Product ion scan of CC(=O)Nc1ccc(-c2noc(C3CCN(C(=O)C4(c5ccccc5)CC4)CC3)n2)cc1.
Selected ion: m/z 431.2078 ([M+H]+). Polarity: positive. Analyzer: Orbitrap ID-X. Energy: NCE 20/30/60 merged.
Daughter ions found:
ABUNDANT, over 30%: 117.0694 [C9H9+] 145.0642 [C10H9O+]
LESS ABUNDANT, 5 to 30%: 91.0539 [C7H7+] 115.0540 [C9H7+] 256.1328 431.2075 [C25H27N4O3+]
